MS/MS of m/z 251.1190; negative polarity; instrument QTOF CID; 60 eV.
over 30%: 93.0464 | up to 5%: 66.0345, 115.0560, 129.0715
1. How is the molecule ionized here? [M-H]-
2. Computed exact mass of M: 252.1263
3. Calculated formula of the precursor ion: C16H15N2O-
4. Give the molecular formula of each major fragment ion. 93.0464 C5H5N2-
5. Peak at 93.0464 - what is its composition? C5H5N2-
6. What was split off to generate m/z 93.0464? C11H10O
7. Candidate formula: C16H16N2O
8. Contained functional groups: amide; benzene ring; pyridine
9. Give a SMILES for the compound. CC1C(C(=O)Nc2ccncc2)C1c1ccccc1
